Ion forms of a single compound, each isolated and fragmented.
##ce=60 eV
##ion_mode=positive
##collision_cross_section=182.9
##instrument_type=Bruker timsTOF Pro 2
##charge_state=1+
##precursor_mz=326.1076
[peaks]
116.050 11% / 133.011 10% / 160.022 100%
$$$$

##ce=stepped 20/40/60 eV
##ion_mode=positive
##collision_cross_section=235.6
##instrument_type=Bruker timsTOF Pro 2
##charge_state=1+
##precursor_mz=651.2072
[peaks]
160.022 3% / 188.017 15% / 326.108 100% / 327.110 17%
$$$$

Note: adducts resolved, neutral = 325.1003 from 326.1076 as [M+H]+; 325.1000 from 651.2072 as [2M+H]+.
- Elemental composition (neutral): C16H15N5OS
- Annotate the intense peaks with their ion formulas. from the [M+H]+ precursor, 160.022 C9H6NS+
- Please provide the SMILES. Cc1nnc2n1CCN(C(=O)c1cnc(-c3ccccc3)s1)C2
